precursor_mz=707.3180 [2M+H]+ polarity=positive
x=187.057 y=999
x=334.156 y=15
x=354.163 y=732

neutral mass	353.1551
formula	C17H21F2N3O3
fragments	354.163 C17H22F2N3O3+
smiles	COc1ccc(CNc2nnc(CC3CCCC3)o2)cc1OC(F)F
instrument	Bruker timsTOF Pro 2
collision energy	40 eV
ccs	258.7
